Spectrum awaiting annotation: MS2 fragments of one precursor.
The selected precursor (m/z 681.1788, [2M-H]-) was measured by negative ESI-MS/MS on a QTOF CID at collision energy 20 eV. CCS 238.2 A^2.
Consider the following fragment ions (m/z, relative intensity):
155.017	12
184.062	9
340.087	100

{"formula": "C15H19NO6S", "smiles": "Cc1ccc(S(=O)(=O)CCC(=O)N2CCOCC2C(=O)O)cc1"}
